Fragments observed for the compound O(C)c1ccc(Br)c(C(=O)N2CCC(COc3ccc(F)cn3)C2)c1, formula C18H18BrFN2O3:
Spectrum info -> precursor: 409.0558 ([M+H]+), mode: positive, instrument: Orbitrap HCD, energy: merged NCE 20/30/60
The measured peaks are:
mass | rel. int. (%) | label
:--- | :--- | :---
78.0460 | 11 | C6H6+
124.0514 | 25 | 
169.9358 | 9 | C6H3BrO+
179.0977 | 5 | C10H12FN2+
182.9550 | 5 | 
212.9544 | 100 | C8H6BrO2+
296.0280 | 19 | C13H15BrNO2+
409.0554 | 45 | C18H19BrFN2O3+
